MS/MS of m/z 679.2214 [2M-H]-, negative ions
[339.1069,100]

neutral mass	340.1147
formula	C15H15F3N4O2
groups	amide; benzene ring; trifluoromethyl
smiles	Cc1nc(-c2cc(NC(=O)C3CCOC3)cc(C(F)(F)F)c2)n[nH]1
name	N-[3-(5-methyl-1H-1,2,4-triazol-3-yl)-5-(trifluoromethyl)phenyl]oxolane-3-carboxamide
instrument	Bruker timsTOF Pro 2
collision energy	stepped 20/40/60 eV
ccs	261.6
